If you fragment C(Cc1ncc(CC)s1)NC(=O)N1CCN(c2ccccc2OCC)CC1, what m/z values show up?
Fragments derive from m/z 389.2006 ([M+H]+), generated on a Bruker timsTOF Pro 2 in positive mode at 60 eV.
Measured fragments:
140.0537 | 100; 183.0595 | 32; 136.0766 | 19; 125.0301 | 19; 127.0456 | 14; 87.0271 | 13; 120.0453 | 12; 164.1074 | 10; 135.0685 | 7; 112.0221 | 7; 148.0765 | 7; 118.0662 | 6; 207.1495 | 5; 134.0608 | 4; 85.0114 | 3; 189.0667 | 3; 106.0659 | 2; 91.0557 | 2
Collision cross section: 202.7
